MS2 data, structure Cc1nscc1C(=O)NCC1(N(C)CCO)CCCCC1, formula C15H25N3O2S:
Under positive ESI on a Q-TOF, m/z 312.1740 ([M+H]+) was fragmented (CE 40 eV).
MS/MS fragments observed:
{"Mz": [67.0546, 76.0759, 84.9745, 95.0859, 100.0221, 126.0013, 143.0278, 237.1060],
 "intensity": [3, 8, 3, 26, 2, 100, 16, 3]}
